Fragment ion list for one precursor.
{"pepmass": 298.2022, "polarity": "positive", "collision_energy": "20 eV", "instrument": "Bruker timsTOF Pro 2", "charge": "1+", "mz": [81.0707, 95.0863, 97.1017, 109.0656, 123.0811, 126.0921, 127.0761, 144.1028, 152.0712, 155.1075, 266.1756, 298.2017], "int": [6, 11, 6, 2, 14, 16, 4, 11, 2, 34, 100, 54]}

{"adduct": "[M+H]+", "neutral_mass": "297.1940", "precursor_ion": "C16H28NO4+", "formula": "C16H27NO4", "groups": "carboxylic acid, amide, methoxy", "smiles": "COC1CCCC(CC(=O)NC2CCC(C(=O)O)CC2)C1"}
